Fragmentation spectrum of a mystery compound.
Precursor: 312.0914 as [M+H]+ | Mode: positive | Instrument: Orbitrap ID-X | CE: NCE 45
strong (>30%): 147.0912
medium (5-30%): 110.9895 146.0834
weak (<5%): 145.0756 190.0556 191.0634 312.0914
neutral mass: 311.0841
precursor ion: C15H14N5OS+
formula: C15H13N5OS
rdbe: 12
groups: aniline nitrogen, benzene ring, furan
smiles: CN(C)c1ccc(-c2nnc3sc(-c4ccco4)nn23)cc1
name: 4-[6-(furan-2-yl)[1,2,4]triazolo[3,4-b][1,3,4]thiadiazol-3-yl]-N,N-dimethylaniline
